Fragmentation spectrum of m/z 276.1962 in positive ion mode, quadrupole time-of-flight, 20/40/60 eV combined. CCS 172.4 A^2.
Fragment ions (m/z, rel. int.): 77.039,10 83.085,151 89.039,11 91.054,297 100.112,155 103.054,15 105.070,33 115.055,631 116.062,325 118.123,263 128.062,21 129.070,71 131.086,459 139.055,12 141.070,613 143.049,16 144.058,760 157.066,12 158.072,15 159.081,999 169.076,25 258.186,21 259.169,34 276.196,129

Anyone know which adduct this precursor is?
[M+H]+
Formula:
C17H25NO2
Label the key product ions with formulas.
159.081 C11H11O+; 144.058 C10H8O+; 141.070 C11H9+; 131.086 C10H11+; 115.055 C9H7+
Can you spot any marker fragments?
91.054 = benzyl/tropylium
Can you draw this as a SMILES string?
C1C(C(=O)NC(CO)CC(C)C)C1c1ccccc1C
